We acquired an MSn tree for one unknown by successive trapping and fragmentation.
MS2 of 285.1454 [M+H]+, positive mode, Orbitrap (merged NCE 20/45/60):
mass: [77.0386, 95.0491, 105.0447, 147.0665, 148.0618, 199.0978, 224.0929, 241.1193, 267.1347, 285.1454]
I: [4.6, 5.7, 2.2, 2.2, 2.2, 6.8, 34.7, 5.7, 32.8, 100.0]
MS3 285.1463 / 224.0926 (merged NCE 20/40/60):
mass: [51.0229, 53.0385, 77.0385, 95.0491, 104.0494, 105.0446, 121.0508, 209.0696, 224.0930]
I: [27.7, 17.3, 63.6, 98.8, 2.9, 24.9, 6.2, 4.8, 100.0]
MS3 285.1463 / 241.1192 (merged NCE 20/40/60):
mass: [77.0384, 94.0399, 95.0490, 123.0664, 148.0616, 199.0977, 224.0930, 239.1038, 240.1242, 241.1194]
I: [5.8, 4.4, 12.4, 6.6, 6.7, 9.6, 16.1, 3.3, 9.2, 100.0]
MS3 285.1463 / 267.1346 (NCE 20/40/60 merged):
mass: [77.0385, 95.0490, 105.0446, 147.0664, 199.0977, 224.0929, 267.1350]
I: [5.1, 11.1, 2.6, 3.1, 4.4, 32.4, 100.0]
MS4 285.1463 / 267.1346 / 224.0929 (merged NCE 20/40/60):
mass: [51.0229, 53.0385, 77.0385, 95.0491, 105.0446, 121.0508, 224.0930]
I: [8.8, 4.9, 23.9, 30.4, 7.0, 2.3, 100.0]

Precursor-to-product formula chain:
C14H17N6O+, minus C2H7NO gives C12H10N5+
C14H17N6O+, minus C2H4O gives C12H13N6+
C14H17N6O+, minus H2O gives C14H15N6+, minus C2H5N gives C12H10N5+
Question: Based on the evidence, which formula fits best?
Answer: C14H16N6O
Question: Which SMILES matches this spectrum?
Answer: Cn1ncc2c(Nc3ccccc3)nc(NCCO)nc21
